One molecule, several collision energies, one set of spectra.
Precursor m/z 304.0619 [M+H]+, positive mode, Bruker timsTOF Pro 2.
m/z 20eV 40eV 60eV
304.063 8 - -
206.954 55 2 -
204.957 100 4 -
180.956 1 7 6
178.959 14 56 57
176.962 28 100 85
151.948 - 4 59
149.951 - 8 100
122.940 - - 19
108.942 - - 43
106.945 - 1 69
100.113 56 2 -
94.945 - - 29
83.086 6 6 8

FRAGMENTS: 204.957 C6H3Cl2N2O2+, 176.962 C5H3Cl2N2O+, 100.113 C6H14N+
FORMULA: C12H15Cl2N3O2
SMILES: O=C(Cn1ncc(Cl)c(Cl)c1=O)NC1CCCCC1
